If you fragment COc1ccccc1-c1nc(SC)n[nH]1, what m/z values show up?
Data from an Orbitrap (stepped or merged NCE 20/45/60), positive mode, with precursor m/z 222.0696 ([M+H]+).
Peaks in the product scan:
           mass    Relative (%)             ion
===============================================
        43.0289               7
        89.0165              16
       119.0363               6
       120.0442              11
       145.0521              14
       162.0661               7        C8H8N3O+
       207.0462              16       C9H9N3OS+
       222.0696             100     C10H12N3OS+
